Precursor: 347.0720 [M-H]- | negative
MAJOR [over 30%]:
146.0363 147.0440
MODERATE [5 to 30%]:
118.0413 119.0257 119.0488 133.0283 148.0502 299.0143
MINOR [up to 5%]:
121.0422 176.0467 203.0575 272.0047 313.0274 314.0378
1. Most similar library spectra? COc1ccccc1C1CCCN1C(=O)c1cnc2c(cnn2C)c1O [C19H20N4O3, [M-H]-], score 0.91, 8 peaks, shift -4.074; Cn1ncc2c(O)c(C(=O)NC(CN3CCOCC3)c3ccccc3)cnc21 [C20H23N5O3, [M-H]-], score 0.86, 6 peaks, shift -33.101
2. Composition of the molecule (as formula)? C16H14ClFN4O2
3. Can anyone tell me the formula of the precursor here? C16H13ClFN4O2-
4. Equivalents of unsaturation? 11
5. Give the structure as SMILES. CN(Cc1ccc(Cl)c(F)c1)C(=O)c1cnc2c(cnn2C)c1O
6. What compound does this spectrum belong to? N-[(4-chloro-3-fluorophenyl)methyl]-4-hydroxy-N,1-dimethyl-1H-pyrazolo[3,4-b]pyridine-5-carboxamide
7. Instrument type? Bruker timsTOF Pro 2
8. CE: 60 eV
9. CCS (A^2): 180.8
